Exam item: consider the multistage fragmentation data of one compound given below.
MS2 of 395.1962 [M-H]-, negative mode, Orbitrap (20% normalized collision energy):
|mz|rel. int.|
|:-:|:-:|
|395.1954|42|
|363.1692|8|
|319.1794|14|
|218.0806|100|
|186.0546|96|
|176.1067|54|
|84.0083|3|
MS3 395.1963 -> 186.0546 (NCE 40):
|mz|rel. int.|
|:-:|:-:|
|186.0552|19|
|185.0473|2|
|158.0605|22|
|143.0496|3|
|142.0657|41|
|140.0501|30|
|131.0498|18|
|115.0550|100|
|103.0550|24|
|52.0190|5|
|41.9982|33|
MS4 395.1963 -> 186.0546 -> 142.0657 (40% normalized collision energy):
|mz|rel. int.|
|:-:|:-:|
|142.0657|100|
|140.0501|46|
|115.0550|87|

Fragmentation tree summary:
C23H27N2O4- -(C12H19NO2)-> C11H8NO2- -(CO2)-> C10H8N-
FORMULA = C23H28N2O4
NAME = methyl N-((4-tert-butylphenyl)carbonyl)phenylalanylglycinate
SMILES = COC(=O)CNC(=O)C(Cc1ccccc1)NC(=O)c1ccc(C(C)(C)C)cc1
